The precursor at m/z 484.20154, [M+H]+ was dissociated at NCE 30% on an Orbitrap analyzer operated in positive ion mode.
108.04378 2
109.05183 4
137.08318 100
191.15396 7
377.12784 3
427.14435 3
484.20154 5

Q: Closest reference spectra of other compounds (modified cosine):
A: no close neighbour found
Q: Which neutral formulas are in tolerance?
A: C24H29N5O4S (+0.5 ppm), C13H34FN7O7S2 (-0.5 ppm), C31H30ClNO2 (-4.6 ppm), C19H37Cl2F2NO6 (-4.8 ppm); 129 CHNOPSFCl formulas within 5 ppm
Q: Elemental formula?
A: C24H29N5O4S
Q: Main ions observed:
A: 427.14435 C21H23N4O4S+, 191.15396 C12H19N2+
Q: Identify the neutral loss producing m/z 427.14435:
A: C3H7N
Q: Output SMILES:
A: CCOc1ccc(NS(=O)(=O)c2cc(C(=O)N3CCN(c4cccc(C)c4)C(C)C3)n[nH]2)cc1
